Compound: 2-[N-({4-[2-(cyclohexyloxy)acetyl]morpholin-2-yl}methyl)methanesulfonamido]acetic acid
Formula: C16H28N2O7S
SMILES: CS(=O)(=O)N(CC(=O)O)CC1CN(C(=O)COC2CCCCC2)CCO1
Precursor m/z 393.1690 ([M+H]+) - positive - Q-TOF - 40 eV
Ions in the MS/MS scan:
68.049, 0.040; 74.060, 0.038; 83.086, 0.067
88.076, 0.035; 98.060, 0.104; 100.076, 0.274
102.055, 0.065; 103.039, 0.053; 122.028, 1.000
124.023, 0.055; 148.043, 0.139; 156.066, 0.067
158.082, 0.073; 166.017, 0.051; 192.033, 0.084
207.080, 0.337; 247.075, 0.047; 253.085, 0.291
265.086, 0.389; 311.091, 0.324
